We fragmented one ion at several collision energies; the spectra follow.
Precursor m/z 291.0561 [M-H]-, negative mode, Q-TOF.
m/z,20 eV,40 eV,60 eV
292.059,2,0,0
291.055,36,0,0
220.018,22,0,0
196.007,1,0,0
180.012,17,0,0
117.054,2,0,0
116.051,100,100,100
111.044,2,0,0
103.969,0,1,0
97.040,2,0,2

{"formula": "C12H12N4O3S", "smiles": "CCc1nc(NS(=O)(=O)Cc2ccc(C#N)cc2)no1", "name": "1-(4-cyanophenyl)-N-(5-ethyl-1,2,4-oxadiazol-3-yl)methanesulfonamide"}
